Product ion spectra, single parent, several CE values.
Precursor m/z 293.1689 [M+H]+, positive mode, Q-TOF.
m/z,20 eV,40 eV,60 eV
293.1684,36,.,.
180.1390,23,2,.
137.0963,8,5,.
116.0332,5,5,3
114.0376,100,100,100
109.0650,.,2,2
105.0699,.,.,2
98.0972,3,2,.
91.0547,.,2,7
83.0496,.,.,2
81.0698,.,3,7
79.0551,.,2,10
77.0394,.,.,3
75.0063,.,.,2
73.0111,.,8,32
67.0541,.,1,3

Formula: C16H24N2OS
Name: N-[1-(2,4-dimethyl-1,3-thiazol-5-yl)ethyl]-4-oxaspiro[bicyclo[3.2.0]heptane-6,1'-cyclobutan]-7-amine
Smiles: Cc1nc(C)c(C(C)NC2C3CCOC3C23CCC3)s1
